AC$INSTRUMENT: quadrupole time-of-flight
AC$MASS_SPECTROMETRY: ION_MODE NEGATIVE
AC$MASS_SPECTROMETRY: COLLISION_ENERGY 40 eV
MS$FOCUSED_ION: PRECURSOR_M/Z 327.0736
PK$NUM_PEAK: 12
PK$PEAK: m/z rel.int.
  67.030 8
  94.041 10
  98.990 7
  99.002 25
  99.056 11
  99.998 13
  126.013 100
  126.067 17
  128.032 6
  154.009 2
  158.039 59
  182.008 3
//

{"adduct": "[M-H]-", "formula": "C13H14F2N4O2S", "smiles": "COCCn1cnnc1SCC(=O)Nc1cc(F)ccc1F"}
